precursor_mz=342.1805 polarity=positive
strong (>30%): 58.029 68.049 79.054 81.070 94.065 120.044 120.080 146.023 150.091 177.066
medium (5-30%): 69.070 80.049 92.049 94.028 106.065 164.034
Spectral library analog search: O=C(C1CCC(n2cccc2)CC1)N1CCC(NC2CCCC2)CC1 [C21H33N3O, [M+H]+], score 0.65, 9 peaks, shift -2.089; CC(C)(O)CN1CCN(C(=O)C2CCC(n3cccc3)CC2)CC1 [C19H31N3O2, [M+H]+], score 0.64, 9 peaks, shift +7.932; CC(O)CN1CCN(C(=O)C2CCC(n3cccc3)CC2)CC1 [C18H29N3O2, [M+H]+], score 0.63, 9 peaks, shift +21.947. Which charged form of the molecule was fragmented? [M+H]+. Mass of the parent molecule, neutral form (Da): 341.1739. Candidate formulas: C17H25F2N3S (-1.5 ppm), C19H23N3O3 (-2.1 ppm), C12H28FN5OS2 (+3.8 ppm), C12H28N3O6P (+4.8 ppm); 21 CHNOPSFCl formulas within 5 ppm. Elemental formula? C19H23N3O3. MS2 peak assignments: 120.080 C8H10N+, 120.044 C7H6NO+, 81.070 C6H9+. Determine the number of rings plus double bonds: 10. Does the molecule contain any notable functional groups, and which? amide, benzene ring. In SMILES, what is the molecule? CNC(=O)c1cccc(NC(=O)CC2(n3cccc3)CCOCC2)c1. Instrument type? Orbitrap ID-X. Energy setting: NCE 60%.
